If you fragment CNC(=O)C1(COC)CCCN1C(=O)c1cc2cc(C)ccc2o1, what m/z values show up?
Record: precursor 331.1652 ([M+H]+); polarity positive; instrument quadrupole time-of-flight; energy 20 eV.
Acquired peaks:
272.1285 (100, C16H18NO3+), 299.1393 (17, C17H19N2O3+), 300.1230 (7, C17H18NO4+), 159.0445 (5, C10H7O2+), 240.1022 (4, C15H14NO2+)
CCS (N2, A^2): 179.5
